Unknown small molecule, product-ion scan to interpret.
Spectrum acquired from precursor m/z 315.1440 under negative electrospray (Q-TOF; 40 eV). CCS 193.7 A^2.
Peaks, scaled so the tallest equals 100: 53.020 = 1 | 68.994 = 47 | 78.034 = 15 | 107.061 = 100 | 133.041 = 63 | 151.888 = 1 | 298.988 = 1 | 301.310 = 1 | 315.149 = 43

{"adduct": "[M-H]-", "formula": "C14H19F3N4O", "smiles": "Cc1cc(NC(=O)N2CCCN(CC(F)(F)F)CC2)ccn1"}
